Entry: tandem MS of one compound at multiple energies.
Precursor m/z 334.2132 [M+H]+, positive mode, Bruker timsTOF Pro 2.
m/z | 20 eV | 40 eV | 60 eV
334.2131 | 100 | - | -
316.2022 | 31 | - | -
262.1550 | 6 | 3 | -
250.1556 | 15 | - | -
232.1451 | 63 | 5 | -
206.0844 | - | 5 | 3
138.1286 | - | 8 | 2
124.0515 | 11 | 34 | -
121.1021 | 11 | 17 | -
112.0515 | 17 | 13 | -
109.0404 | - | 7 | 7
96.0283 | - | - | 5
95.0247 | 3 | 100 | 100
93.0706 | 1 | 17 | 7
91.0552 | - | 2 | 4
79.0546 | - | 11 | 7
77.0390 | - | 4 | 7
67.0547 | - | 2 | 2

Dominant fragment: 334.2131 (C18H28N3O3+) at low energy, 95.0247 (C4H3N2O+) at high energy.
Give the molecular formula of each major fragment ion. 316.2022 C18H26N3O2+, 250.1556 C13H20N3O2+, 232.1451 C13H18N3O+, 124.0515 C5H6N3O+, 121.1021 C9H13+, 95.0247 C4H3N2O+, 93.0706 C7H9+, 79.0546 C6H7+
What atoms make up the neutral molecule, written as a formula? C18H27N3O3
Deduced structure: O=C(c1ccnn1C1CCOCC1)N1CCC(O)(C2CCC2)CC1
Title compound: 4-cyclobutyl-1-[1-(oxan-4-yl)-1H-pyrazole-5-carbonyl]piperidin-4-ol
